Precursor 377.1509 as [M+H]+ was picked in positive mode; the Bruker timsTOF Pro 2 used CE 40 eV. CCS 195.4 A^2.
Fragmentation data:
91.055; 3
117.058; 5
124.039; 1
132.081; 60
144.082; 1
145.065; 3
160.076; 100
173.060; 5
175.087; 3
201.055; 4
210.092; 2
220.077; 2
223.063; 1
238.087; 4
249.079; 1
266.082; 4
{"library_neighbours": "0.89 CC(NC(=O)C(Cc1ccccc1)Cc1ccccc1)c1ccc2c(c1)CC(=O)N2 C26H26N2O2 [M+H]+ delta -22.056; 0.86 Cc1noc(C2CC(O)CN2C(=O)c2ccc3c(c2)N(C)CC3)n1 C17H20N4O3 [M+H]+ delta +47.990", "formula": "C22H20N2O4", "fragments": "266.082 C16H12NO3+, 238.087 C15H12NO2+, 201.055 C12H9O3+, 173.060 C11H9O2+, 160.076 C10H10NO+, 132.081 C9H10N+, 117.058 C8H7N+, 91.055 C7H7+", "diagnostic_ions": "91.055 = benzyl/tropylium", "smiles": "O=C(NCCN1C(=O)Cc2ccccc21)c1occc1COc1ccccc1", "name": "N-[2-(2-oxo-2,3-dihydro-1H-indol-1-yl)ethyl]-3-(phenoxymethyl)furan-2-carboxamide"}
